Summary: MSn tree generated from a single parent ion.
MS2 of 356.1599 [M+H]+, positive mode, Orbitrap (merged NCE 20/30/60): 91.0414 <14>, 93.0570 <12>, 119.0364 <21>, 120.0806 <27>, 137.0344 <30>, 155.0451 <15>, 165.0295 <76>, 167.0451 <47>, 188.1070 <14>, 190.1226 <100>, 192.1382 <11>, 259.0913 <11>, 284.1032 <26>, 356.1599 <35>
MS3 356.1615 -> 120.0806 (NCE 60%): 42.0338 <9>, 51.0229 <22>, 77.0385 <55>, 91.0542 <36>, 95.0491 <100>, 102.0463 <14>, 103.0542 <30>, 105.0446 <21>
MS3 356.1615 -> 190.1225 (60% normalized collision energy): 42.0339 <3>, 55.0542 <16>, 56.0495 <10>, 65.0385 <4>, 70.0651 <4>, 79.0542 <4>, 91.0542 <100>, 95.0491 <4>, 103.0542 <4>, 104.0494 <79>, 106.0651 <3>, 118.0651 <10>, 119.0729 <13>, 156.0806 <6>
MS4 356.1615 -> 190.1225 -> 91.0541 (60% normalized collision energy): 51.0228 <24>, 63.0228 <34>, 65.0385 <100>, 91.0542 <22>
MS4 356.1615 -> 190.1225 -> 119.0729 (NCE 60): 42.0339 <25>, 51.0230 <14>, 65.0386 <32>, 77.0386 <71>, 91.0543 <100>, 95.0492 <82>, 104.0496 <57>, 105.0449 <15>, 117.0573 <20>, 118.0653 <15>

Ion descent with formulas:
C19H22N3O4+ -(C11H12N2O4)-> C8H10N+
C19H22N3O4+ -(C7H6N2O3)-> C12H16NO+ -(C5H9NO)-> C7H7+
C19H22N3O4+ -(C7H6N2O3)-> C12H16NO+ -(C4H7O)-> C8H9N+
formula: C19H21N3O4
smiles: Cc1ncc([N+](=O)[O-])cc1C(=O)N1CC(c2ccccc2)OCC1(C)C
